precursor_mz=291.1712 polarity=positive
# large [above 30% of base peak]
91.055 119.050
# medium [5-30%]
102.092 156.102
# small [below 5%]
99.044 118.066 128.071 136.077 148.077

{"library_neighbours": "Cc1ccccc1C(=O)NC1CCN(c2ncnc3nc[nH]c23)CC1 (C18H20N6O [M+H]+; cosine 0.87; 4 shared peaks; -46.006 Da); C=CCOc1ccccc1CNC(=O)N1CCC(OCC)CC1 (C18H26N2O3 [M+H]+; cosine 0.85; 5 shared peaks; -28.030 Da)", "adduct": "[M+H]+", "formula": "C16H22N2O3", "fragments": "156.102 C8H14NO2+; 119.050 C8H7O+; 102.092 C5H12NO+; 91.055 C7H7+", "smiles": "Cc1cccc(C(=O)NCCC(=O)N2CCOC(C)C2)c1", "name": "3-methyl-N-[3-(2-methylmorpholin-4-yl)-3-oxopropyl]benzamide", "instrument": "Bruker timsTOF Pro 2", "collision_energy": "40 eV", "ccs": "174.1"}
